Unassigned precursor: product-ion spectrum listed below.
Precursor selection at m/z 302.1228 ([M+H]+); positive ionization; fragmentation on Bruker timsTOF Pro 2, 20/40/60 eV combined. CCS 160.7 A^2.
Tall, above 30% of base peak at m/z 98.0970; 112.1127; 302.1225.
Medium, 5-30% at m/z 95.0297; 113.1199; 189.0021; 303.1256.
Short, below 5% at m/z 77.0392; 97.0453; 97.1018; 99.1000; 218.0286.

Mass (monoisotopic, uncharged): 301.1148. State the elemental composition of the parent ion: C14H21FNO3S+. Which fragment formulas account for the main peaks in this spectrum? 218.0286 C8H9FNO3S+; 189.0021 C7H6FO3S+; 112.1127 C7H14N+; 98.0970 C6H12N+; 97.0453 C6H6F+; 95.0297 C6H4F+. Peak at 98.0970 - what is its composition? C6H12N+. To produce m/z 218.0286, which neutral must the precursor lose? C6H12. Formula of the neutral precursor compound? C14H20FNO3S. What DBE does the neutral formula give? 5. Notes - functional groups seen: methoxy; sulfonamide; benzene ring; piperidine; aryl fluoride. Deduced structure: COc1ccc(F)cc1S(=O)(=O)N1CC(C)CC(C)C1.
